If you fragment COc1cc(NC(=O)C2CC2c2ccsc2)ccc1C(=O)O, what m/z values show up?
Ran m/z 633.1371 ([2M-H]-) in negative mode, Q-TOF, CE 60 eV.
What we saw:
316.064 [999] [C16H14NO4S-]
272.075 [830] [C15H14NO2S-]
123.028 [206] [C7H7S-]
122.060 [139] [C7H8NO-]
178.014 [65] [C8H4NO4-]
166.051 [50] [C8H8NO3-]
107.049 [31] [C7H7O-]
CCS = 264.2
